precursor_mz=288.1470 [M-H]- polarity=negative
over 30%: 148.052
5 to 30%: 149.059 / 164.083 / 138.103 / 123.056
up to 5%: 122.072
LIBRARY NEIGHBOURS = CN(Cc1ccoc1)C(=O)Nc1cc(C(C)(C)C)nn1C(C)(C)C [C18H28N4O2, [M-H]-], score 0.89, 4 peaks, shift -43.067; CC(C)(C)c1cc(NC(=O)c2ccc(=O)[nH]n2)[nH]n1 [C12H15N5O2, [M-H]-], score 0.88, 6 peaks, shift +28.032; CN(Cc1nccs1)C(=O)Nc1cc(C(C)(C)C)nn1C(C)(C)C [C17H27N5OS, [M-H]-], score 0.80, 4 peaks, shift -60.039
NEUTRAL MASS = 289.1539
CANDIDATE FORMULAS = C14H19N5O2 (+1.4 ppm), C11H20FN5O3 (-2.6 ppm), C11H23ClF3N3 (+3.5 ppm), C12H24N3O3P (-4.3 ppm), C13H24ClN3O2 (-4.9 ppm); 12 CHNOPSFCl formulas within 10 ppm
FORMULA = C14H19N5O2
SMILES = Cc1n[nH]c(=O)c(C(=O)Nc2cc(C(C)(C)C)n[nH]2)c1C
INSTRUMENT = Bruker timsTOF Pro 2
COLLISION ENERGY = 60 eV
CCS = 174.4
